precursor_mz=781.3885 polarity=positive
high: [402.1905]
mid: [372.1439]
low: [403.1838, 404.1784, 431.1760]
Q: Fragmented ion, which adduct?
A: [2M+Na]+
Q: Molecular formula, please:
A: C21H25N5O2
Q: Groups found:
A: amide; piperidine; furan; pyrimidine
Q: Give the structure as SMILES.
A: Cc1cc(C(=O)NC2CCCN(c3ncccn3)C2)c(C)n1Cc1ccco1
Q: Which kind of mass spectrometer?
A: Bruker timsTOF Pro 2
Q: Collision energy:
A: 40 eV
Q: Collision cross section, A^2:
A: 283.0
